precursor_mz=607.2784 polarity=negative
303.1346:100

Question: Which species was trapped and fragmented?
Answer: [2M-H]-
Question: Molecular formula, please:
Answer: C16H20N2O4
Question: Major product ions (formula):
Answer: 303.1346 C16H19N2O4-
Question: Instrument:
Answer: Bruker timsTOF Pro 2
Question: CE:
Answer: 20 eV
Question: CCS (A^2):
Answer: 237.1
